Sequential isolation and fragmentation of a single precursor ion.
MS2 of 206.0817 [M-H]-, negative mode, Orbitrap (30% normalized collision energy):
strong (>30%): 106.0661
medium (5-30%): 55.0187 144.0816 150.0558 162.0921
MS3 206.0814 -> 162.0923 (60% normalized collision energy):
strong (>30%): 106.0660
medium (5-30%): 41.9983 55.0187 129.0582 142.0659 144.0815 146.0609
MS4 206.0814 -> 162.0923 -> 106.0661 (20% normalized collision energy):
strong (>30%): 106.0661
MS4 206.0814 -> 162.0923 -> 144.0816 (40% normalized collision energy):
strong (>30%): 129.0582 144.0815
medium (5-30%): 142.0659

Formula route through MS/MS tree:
C11H12NO3- -(CO2)-> C10H12NO- -(C3H4O)-> C7H8N-
C11H12NO3- -(CO2)-> C10H12NO- -(H2O)-> C10H10N-
Q: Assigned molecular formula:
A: C11H13NO3
Q: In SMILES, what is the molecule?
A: CCC(=O)Nc1c(C)cccc1C(=O)O
